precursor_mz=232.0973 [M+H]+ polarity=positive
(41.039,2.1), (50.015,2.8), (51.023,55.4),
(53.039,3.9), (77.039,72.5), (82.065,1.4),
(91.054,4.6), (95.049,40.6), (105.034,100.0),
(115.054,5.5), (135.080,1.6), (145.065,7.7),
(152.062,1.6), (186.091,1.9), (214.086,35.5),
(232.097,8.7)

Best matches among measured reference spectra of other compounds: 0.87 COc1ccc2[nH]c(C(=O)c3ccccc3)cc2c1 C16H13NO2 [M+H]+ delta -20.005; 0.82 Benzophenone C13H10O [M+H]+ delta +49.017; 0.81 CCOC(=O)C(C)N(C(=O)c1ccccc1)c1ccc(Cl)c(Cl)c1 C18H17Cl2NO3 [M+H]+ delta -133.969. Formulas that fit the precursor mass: C6H13N7OS (-0.9 ppm), C8H16F3NOS (-1.9 ppm), C13H13NO3 (+2.1 ppm), C11H15F2NS (+3.0 ppm); 6 CHNOPSFCl formulas within 5 ppm. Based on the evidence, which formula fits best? C13H13NO3. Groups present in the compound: carboxylic acid, amide, benzene ring, pyrrolidine. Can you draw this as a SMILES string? O=C(c1ccccc1)N1CC2CC1(C(=O)O)C2. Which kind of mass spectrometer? Orbitrap ID-X, MSn scans merged into one pseudo-MS2. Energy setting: stepped or merged NCE 20/30/40/60.
